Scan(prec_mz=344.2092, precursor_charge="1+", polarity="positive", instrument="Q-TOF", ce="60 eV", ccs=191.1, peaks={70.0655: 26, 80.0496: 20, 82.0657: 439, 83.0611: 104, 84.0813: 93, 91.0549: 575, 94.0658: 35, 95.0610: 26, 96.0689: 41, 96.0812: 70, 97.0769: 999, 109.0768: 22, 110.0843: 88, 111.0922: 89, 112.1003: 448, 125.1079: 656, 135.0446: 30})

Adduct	[M+H]+
Neutral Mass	343.2008
Candidate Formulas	C18H25N5O2 (+3.2 ppm), C17H29NO6 (+7.1 ppm), C11H30FN7S2 (+9.1 ppm); 27 CHNOPSFCl formulas within 10 ppm
Formula	C18H25N5O2
Smiles	Cc1noc(C(C)N2CCN(CC(=O)NCc3ccccc3)CC2)n1
